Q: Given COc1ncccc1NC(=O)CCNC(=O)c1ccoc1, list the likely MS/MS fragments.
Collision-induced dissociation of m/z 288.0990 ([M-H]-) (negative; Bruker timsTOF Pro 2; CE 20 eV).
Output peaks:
idx	MZ	I(rel)
1	288.0993	62
2	177.0671	100
3	165.0659	3
4	162.0421	3
5	145.0409	17
6	133.0409	2
7	123.0565	87
8	110.0254	48
9	108.0332	19
